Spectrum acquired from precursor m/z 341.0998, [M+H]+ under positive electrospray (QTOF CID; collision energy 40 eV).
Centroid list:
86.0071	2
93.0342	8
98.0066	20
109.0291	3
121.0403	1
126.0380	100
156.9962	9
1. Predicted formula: C15H20N2O3S2
2. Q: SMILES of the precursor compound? CCC(NS(=O)(=O)c1ccc(OC(C)C)cc1)c1nccs1
